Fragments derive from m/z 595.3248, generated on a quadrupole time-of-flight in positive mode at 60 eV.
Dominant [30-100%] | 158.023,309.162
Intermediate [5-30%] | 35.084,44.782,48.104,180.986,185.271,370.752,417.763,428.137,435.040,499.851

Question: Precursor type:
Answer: [2M+Na]+
Question: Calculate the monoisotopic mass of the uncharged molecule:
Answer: 286.1681
Question: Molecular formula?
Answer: C17H22N2O2
Question: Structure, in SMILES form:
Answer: n1cccc(C(=O)O)c1CN1CCCC2(CC=CCC2)C1
